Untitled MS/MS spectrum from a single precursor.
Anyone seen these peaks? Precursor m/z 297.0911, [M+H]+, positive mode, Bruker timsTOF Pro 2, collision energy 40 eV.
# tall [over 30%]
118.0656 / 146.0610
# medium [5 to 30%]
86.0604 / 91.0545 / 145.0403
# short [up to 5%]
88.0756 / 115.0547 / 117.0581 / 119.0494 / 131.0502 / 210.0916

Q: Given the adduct [M+H]+, what is the neutral mass? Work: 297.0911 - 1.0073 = 296.0838 Da.
Accurate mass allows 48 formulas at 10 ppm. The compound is C13H16N2O4S (+2.5 ppm, 7 rings plus double bonds).
Explaining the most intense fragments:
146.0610 C9H8NO+, loss of C4H9NO3S
118.0656 C8H8N+, loss of C5H9NO4S
117.0581 C8H7N+, loss of C5H10NO4S
91.0545 C7H7+, loss of C6H10N2O4S; benzyl/tropylium
86.0604 C4H8NO+, loss of C9H9NO3S
Structural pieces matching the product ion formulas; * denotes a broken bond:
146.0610 *c1ccc2c(c1)C(=O)NCC2
86.0604 *N1CCOCC1
All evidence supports C13H16N2O4S with the connectivity O=C1NCCc2ccc(S(=O)(=O)N3CCOCC3)cc21.
